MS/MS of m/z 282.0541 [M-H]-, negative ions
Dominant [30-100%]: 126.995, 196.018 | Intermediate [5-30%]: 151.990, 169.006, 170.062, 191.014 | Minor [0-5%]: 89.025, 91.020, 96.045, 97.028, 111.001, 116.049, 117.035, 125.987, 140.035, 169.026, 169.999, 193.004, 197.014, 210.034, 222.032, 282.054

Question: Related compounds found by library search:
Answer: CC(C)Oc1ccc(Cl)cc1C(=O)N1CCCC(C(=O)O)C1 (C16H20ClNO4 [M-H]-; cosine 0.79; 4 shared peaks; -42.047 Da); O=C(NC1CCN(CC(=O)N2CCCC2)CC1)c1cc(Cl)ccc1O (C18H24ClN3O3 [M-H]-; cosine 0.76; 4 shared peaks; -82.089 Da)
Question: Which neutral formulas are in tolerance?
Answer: C6H13F4N3O3S (0.0 ppm), C13H14ClNO4 (+0.9 ppm), C17H8F3N (+1.7 ppm), C7H6F5N7 (+3.2 ppm); 35 CHNOPSFCl formulas within 10 ppm
Question: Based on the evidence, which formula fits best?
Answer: C13H14ClNO4
Question: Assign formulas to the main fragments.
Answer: 196.018 C9H7ClNO2-, 170.062 C11H8NO-, 169.006 C8H6ClO2-, 151.990 C7H3ClNO-, 140.035 C6H6NO3-, 126.995 C6H4ClO-, 116.049 C8H6N-, 97.028 C5H5O2-
Question: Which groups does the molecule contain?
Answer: carboxylic acid, amide, methoxy, benzene ring, aryl chloride
Question: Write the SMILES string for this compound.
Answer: COc1cc(Cl)ccc1C(=O)NC1CC(C(=O)O)C1
Question: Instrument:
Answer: Bruker timsTOF Pro 2
Question: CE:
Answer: 40 eV
Question: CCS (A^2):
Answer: 165.1
